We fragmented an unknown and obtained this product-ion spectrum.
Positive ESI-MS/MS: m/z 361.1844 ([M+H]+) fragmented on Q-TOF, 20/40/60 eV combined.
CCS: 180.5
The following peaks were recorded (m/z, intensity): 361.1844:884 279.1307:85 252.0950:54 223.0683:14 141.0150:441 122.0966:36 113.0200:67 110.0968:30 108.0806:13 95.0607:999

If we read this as [M+H]+, the neutral should be 361.1844 - 1.0073 = 360.1771 Da.
Entry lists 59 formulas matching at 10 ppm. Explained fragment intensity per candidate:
C14H20N10O2 +0.1 ppm, 100%
C19H22F2N4O +2.7 ppm, 100%
C13H24N6O6 +3.9 ppm, 100%
Although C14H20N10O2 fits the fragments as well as C19H22F2N4O does, the formula is C19H22F2N4O (+2.7 ppm, RDBE 10).
Fragment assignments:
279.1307 C15H17F2N2O+, loss of C4H6N2
252.0950 C12H12F2N3O+, loss of C7H11N
141.0150 C7H3F2O+, loss of C12H20N4
122.0966 C8H12N+, loss of C11H11F2N3O
113.0200 C6H3F2+, loss of C13H20N4O
110.0968 C7H12N+, loss of C12H11F2N3O
95.0607 C5H7N2+, loss of C14H16F2N2O
Suggested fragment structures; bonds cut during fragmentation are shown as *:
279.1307 *CN(C(=O)c1ccc(F)cc1F)C1CC12CCNCC2
252.0950 *N(Cc1nccn1C)C(=O)c1ccc(F)cc1F
141.0150 *C(=O)c1ccc(F)cc1F
113.0200 *c1ccc(F)cc1F
Here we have N-{6-azaspiro[2.5]octan-1-yl}-2,4-difluoro-N-[(1-methyl-1H-imidazol-2-yl)methyl]benzamide, C19H22F2N4O, whose SMILES is Cn1ccnc1CN(C(=O)c1ccc(F)cc1F)C1CC12CCNCC2.
